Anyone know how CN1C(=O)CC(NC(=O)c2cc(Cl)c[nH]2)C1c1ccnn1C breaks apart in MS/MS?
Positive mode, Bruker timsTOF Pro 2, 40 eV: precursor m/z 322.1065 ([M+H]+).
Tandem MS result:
95.0608=29%
96.0447=28%
113.0711=36%
121.0762=30%
127.9901=100%
136.0871=34%
138.1030=98%
150.1027=26%
164.0825=94%
178.0981=79%
195.1245=43%
CCS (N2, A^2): 181.5
